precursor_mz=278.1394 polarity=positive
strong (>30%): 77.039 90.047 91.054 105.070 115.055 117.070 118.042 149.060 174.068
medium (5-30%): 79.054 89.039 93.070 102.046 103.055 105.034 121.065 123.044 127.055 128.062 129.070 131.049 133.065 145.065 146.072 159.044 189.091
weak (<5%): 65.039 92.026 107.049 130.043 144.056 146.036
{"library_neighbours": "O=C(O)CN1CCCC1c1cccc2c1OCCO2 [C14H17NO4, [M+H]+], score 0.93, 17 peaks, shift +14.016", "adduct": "[M+H]+", "candidate_formulas": "C16H15N5 (-2.2 ppm), C15H19NO4 (+2.6 ppm), C8H16FN7O3 (+8.1 ppm), C6H18F3N7S (+8.9 ppm); 16 CHNOPSFCl formulas within 10 ppm", "formula": "C15H19NO4", "fragments": "149.060 C9H9O2+; 118.042 C8H6O+; 117.070 C9H9+; 115.055 C9H7+; 105.070 C8H9+; 91.054 C7H7+; 90.047 C7H6+; 77.039 C6H5+", "diagnostic_ions": "91.054 = benzyl/tropylium; 77.039 = phenyl", "name": "3-[2-(2,3-dihydro-1,4-benzodioxin-5-yl)pyrrolidin-1-yl]propanoic acid", "smiles": "O=C(O)CCN1CCCC1c1cccc2c1OCCO2", "instrument": "Bruker timsTOF Pro 2", "collision_energy": "60 eV", "ccs": "158.7"}
